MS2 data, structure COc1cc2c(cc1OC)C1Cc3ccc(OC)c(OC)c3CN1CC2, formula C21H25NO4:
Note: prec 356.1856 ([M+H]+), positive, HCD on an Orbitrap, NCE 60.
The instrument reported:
105.070 : 4, 148.076 : 8, 150.068 : 12, 165.091 : 12, 176.071 : 14, 177.079 : 19, 190.087 : 4, 192.102 : 100
